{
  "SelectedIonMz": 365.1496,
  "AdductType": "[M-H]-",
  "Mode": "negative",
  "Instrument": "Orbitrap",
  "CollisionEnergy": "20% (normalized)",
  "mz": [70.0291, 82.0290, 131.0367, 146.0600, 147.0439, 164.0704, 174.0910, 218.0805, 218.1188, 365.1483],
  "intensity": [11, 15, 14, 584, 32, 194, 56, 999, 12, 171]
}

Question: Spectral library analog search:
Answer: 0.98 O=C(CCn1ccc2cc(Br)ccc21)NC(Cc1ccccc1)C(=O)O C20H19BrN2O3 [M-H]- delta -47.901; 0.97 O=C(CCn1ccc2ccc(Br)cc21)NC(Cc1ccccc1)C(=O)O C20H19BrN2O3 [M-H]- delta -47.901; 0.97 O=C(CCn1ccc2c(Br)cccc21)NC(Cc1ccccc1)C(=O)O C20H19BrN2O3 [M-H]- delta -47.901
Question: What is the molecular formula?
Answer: C21H22N2O4
Question: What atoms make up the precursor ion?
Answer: C21H21N2O4-
Question: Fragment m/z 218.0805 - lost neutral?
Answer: C9H9NO
Question: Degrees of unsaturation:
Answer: 12
Question: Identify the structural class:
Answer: Amino acids, peptides, and analogues
Question: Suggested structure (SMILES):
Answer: COc1cccc2ccn(CCC(=O)NC(Cc3ccccc3)C(=O)O)c12
Question: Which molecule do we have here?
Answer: EiM08-13459
